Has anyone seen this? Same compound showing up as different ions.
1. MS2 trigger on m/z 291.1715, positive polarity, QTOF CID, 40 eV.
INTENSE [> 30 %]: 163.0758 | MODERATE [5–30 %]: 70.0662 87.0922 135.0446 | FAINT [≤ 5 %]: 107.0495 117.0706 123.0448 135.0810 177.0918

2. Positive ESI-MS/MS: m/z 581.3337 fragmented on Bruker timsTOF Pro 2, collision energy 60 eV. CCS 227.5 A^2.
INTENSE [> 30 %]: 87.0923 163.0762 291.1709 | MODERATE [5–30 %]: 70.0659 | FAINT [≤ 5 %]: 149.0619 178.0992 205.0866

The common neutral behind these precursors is 290.1642 from 291.1715 as [M+H]+; 290.1632 from 581.3337 as [2M+H]+.
Write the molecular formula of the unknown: C16H22N2O3
Top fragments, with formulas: from the [M+H]+ precursor, 163.0758 C10H11O2+, 135.0810 C9H11O+, 135.0446 C8H7O2+, 87.0922 C4H11N2+, 70.0662 C4H8N+
Record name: 1-(3-aminopyrrolidin-1-yl)-3-(3,4-dihydro-2H-1,5-benzodioxepin-7-yl)propan-1-one
SMILES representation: NC1CCN(C(=O)CCc2ccc3c(c2)OCCCO3)C1
